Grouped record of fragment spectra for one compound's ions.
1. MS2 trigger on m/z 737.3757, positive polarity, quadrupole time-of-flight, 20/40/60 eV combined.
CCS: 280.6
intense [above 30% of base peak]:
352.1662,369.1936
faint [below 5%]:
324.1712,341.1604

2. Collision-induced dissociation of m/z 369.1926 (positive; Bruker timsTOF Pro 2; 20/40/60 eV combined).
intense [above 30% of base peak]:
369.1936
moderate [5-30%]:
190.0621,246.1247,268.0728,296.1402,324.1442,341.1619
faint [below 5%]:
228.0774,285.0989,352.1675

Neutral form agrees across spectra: 368.1842 from 737.3757 as [2M+H]+; 368.1853 from 369.1926 as [M+H]+.
What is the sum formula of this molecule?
C20H24N4O3
Assigned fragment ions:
from the [2M+H]+ precursor, 369.1936 C20H25N4O3+, 352.1662 C20H22N3O3+, 341.1604 C18H21N4O3+, 324.1712 C19H22N3O2+
Give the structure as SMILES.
NC(=O)c1ccc(NC(=O)c2coc(C3CCC3)n2)cc1N1CCCCC1
